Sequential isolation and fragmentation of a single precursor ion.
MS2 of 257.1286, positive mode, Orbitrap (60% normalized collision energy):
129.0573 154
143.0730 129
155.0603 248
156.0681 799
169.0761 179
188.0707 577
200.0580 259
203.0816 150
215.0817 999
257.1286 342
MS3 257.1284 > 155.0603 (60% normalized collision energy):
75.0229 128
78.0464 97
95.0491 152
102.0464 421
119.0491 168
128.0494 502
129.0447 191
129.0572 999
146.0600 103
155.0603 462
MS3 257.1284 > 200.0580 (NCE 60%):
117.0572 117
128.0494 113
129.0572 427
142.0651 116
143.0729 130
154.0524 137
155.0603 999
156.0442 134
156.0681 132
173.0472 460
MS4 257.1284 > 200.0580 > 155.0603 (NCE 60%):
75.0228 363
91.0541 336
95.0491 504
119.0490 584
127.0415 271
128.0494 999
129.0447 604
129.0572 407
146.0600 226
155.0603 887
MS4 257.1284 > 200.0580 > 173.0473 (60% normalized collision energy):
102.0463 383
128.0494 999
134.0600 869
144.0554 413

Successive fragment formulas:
C15H17N2O2+ -(C5H10O2)-> C10H7N2+
C15H17N2O2+ -(C4H9)-> C11H8N2O2+ -(CHO2)-> C10H7N2+
C15H17N2O2+ -(C4H9)-> C11H8N2O2+ -(CHN)-> C10H7NO2+
adduct: [M+H]+
formula: C15H16N2O2
smiles: COC(=O)c1ccc2nccc(N3CCCC3)c2c1
